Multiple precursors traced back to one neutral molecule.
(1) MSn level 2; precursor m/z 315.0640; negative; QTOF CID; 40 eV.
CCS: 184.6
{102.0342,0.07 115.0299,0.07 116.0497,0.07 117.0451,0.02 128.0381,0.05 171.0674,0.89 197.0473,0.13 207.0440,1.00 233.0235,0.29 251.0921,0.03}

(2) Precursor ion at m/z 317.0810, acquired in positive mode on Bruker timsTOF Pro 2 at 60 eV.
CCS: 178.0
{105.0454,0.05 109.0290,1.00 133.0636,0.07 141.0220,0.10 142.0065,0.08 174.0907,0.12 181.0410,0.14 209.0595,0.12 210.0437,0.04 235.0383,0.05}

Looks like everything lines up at 316.0713 from 315.0640 as [M-H]-, 316.0737 from 317.0810 as [M+H]+ neutral.
Formula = C15H13ClN4O2
Fragments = from the [M+H]+ precursor, 235.0383 C10H8ClN4O+; 174.0907 C11H12NO+; 109.0290 C6H5O2+
Smiles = Cc1nc(-c2ccc(NC(=O)c3ccoc3C)cc2Cl)n[nH]1
